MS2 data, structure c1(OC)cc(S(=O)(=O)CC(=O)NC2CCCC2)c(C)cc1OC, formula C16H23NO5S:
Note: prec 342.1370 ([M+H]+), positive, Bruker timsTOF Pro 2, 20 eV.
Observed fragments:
large, 30-100% at m/z 152.084.
medium, 5-30% at m/z 342.138	278.175	165.092	131.086	86.097.
small, 0-5% at m/z 274.074	210.113	196.109	190.053	137.060.
Collision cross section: 183.9
